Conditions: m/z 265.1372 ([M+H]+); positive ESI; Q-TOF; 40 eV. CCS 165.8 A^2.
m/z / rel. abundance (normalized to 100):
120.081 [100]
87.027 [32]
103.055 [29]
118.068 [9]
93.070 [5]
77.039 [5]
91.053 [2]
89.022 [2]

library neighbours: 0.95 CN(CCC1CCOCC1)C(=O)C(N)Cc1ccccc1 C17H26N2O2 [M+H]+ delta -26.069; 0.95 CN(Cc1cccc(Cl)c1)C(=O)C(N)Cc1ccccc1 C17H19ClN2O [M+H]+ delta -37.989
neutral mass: 264.1296
candidate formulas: C14H20N2OS (+1.1 ppm), C11H18F6 (-5.1 ppm), C15H21O2P (+7.6 ppm); 16 CHNOPSFCl formulas within 10 ppm
formula: C14H20N2OS
precursor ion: C14H21N2OS+
fragments: 120.081 C8H10N+, 103.055 C8H7+, 87.027 C4H7S+
diagnostic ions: 120.081 = phenylalanine immonium; 91.053 = benzyl/tropylium; 77.039 = phenyl
smiles: CN(C(=O)C(N)Cc1ccccc1)C1CCSC1
name: (2S)-2-amino-N-methyl-3-phenyl-N-(thiolan-3-yl)propanamide
